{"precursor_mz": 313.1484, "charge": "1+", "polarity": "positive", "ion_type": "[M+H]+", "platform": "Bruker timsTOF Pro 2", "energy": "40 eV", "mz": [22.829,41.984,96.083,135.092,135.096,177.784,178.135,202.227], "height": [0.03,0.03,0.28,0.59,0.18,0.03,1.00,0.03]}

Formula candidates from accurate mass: C11H19F3N4O3 (+0.6 ppm), C17H20N4S (+0.8 ppm), C13H25FO5S (+1.4 ppm), C13H26ClFN2OS (-8.7 ppm); 34 CHNOPSFCl formulas within 10 ppm
From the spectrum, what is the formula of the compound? C17H20N4S
In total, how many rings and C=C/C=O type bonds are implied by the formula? 10
Deduced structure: C1CN(Cc2nc3ccccc3s2)CCC1Cc1c[nH]cn1
Proposed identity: 2-({4-[(1H-imidazol-4-yl)methyl]piperidin-1-yl}methyl)-1,3-benzothiazole
